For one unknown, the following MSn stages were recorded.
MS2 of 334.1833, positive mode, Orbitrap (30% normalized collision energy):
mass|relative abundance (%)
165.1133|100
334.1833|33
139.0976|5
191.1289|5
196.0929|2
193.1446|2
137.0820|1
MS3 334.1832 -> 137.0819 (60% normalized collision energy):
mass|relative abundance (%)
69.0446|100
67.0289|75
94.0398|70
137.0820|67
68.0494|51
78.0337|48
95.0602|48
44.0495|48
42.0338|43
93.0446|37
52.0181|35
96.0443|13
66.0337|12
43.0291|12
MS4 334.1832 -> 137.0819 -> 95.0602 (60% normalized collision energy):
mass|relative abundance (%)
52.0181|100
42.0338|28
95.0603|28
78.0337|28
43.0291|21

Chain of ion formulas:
C17H22F2N5+ -(C11H13F2N)-> C6H9N4+ -(CH2N2)-> C5H7N2+
1. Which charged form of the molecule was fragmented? [M+H]+
2. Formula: C17H21F2N5
3. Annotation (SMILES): n1ccc(NCC)nc1N1CCN(Cc2ccc(F)c(F)c2)CC1
